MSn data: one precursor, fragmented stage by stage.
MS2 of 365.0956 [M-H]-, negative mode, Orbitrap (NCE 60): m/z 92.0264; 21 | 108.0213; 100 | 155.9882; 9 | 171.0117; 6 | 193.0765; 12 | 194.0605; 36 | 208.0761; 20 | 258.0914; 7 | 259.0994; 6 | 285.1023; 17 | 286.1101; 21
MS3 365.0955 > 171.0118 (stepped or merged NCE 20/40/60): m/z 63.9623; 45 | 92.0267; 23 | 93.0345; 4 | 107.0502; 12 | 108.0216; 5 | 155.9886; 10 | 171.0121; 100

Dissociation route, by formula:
C20H17N2O3S- -(C13H10N2)-> C7H7O3S-
Neutral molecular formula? C20H18N2O3S. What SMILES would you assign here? COc1ccc(S(=O)(=O)Nc2ccccc2C=Cc2ccncc2)cc1.
